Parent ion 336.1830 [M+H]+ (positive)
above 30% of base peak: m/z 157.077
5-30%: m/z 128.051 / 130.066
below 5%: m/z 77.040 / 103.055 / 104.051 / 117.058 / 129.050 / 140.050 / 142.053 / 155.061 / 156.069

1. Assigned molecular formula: C19H21N5O
2. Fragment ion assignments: 157.077 C10H9N2+; 130.066 C9H8N+; 128.051 C9H6N+; 117.058 C8H7N+
3. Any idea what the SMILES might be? N(Cc1cnn(-c2ccccc2)c1)c1cccnc1N1CCOCC1
4. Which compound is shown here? 2-(morpholin-4-yl)-N-[(1-phenyl-1H-pyrazol-4-yl)methyl]pyridin-3-amine
5. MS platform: Bruker timsTOF Pro 2
6. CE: 40 eV
7. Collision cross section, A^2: 188.7
